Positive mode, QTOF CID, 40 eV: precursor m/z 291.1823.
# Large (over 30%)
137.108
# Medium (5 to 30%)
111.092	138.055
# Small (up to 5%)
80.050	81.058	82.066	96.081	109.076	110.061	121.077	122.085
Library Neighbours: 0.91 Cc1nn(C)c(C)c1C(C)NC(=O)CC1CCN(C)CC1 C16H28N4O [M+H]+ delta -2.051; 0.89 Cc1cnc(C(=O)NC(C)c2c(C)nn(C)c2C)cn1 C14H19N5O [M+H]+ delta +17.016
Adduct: [M+H]+
Formula: C15H22N4O2
Fragments: 138.055 C7H8NO2+, 137.108 C8H13N2+, 111.092 C6H11N2+
Smiles: Cc1nn(C)c(C)c1C(C)NC(=O)c1ncoc1C(C)C
Name: 5-(propan-2-yl)-N-[1-(1,3,5-trimethyl-1H-pyrazol-4-yl)ethyl]-1,3-oxazole-4-carboxamide
